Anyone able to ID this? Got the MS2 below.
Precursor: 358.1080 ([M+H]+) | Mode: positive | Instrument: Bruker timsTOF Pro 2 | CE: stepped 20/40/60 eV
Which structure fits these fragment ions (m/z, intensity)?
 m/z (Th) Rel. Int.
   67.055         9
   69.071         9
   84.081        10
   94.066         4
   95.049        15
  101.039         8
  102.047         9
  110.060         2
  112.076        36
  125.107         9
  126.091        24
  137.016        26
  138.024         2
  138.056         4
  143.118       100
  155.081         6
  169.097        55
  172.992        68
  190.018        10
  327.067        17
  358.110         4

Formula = C16H21Cl2N3O2
Smiles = c1c(Cl)ccc(C(C)NC(=O)NC2CCCC2C(=O)NC)c1Cl
Name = 2-({[(1R)-1-(2,4-dichlorophenyl)ethyl]carbamoyl}amino)-N-methylcyclopentane-1-carboxamide
